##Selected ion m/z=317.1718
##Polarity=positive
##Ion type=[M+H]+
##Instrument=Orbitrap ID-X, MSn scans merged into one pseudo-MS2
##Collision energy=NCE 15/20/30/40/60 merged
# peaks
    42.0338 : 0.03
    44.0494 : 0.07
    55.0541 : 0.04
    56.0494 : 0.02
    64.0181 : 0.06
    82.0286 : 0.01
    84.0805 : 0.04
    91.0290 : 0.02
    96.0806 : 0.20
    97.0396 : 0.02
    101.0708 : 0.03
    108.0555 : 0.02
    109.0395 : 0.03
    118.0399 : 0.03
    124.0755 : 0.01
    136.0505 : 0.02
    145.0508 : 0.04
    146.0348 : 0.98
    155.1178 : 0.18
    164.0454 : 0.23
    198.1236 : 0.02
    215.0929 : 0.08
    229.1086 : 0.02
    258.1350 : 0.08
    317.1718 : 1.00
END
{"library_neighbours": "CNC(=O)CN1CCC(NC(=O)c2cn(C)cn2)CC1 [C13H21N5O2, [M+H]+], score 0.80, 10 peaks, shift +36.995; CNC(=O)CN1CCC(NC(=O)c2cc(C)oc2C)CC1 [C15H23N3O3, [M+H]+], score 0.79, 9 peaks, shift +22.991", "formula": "C15H20N6O2", "fragments": "258.1350 C13H16N5O+, 215.0929 C11H11N4O+, 155.1178 C8H15N2O+, 146.0348 C7H4N3O+, 145.0508 C7H5N4+, 96.0806 C6H10N+, 64.0181 C4H2N+, 44.0494 C2H6N+", "diagnostic_ions": "84.0805 = tetrahydropyridinium (piperidine type)", "smiles": "CNC(=O)CN1CCC(NC(=O)c2cnn3cccnc23)CC1"}
